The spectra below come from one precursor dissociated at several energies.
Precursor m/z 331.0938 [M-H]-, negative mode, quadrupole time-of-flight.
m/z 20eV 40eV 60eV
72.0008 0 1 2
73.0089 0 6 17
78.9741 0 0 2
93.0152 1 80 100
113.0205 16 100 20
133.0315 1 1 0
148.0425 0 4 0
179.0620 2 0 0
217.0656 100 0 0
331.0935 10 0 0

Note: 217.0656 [C8H13N2O3S-] is the top peak at low CE, replaced by 93.0152 [C6H2F-] once the energy is high.
{"formula": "C14H18F2N2O3S", "smiles": "CC1(CS(=O)(=O)NCCNC(=O)c2c(F)cccc2F)CC1"}
